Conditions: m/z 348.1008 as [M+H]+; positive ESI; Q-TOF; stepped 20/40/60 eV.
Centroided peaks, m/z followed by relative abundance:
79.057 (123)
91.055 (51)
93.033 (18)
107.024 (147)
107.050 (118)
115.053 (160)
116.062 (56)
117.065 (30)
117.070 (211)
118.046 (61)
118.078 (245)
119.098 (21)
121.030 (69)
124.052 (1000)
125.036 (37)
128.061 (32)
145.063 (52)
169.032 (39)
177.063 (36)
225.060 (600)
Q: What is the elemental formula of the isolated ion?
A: C16H18N3O4S+
Q: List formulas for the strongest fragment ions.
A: 225.060 C11H13O3S+; 169.032 C8H9O2S+; 124.052 C5H6N3O+; 118.078 C9H10+; 117.070 C9H9+; 116.062 C9H8+; 115.053 C9H7+; 107.024 C5H3N2O+
Q: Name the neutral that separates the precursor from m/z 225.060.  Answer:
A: C5H5N3O
Q: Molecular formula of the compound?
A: C16H17N3O4S
Q: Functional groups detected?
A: amide; benzene ring
Q: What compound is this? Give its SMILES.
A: CS(=O)(=O)c1ccc(C2(NC(=O)c3cccnn3)CCOC2)cc1
Q: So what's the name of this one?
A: N-[3-(4-methanesulfonylphenyl)oxolan-3-yl]pyridazine-3-carboxamide
